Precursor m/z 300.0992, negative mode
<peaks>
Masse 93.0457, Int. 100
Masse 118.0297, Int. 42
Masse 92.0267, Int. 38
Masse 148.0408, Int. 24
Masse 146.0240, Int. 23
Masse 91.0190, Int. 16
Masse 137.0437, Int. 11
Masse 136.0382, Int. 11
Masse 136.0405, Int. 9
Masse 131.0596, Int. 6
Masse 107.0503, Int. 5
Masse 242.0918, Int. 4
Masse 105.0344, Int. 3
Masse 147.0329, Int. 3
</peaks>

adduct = [M-H]-
candidate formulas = C15H15N3O4 (+0.7 ppm), C11H22F2NO2PS (-4.0 ppm), C10H15F4N3O3 (+5.1 ppm), C14H18F2NO2P (+7.2 ppm), C15H15F4NO (-8.3 ppm); 39 CHNOPSFCl formulas within 10 ppm
formula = C15H15N3O4
fragments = 148.0408 C8H6NO2-; 146.0240 C8H4NO2-; 136.0405 C7H6NO2-; 118.0297 C7H4NO-; 107.0503 C7H7O-; 93.0457 C5H5N2-; 92.0267 C4H2N3-; 91.0190 C6H3O-
smiles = O=C(O)COc1cccc(C(=O)N2CCc3[nH]ncc3C2)c1
name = 2-(3-{1H,4H,5H,6H,7H-pyrazolo[4,3-c]pyridine-5-carbonyl}phenoxy)acetic acid
instrument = Bruker timsTOF Pro 2
collision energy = 60 eV
ccs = 165.1
